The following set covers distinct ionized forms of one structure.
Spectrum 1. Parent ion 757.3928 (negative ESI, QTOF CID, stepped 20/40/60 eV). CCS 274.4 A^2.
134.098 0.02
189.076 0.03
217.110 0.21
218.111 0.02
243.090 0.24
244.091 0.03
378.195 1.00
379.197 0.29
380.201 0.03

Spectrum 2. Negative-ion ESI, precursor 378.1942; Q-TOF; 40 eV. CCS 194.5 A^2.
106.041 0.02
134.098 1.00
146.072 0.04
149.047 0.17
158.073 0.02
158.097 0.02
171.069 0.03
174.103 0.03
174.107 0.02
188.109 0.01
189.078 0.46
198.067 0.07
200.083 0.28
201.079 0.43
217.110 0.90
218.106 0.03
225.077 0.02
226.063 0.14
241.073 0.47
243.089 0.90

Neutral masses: 379.2000 from 757.3928 as [2M-H]-, 379.2015 from 378.1942 as [M-H]-.
formula	C21H25N5O2
fragments	from the [M-H]- precursor, 243.089 C12H11N4O2-; 241.073 C12H9N4O2-; 217.110 C11H13N4O-; 189.078 C9H9N4O-; 134.098 C9H12N-
smiles	CCc1cccc(C)c1NC(=O)CCc1c(C)nc2c(C(N)=O)cnn2c1C
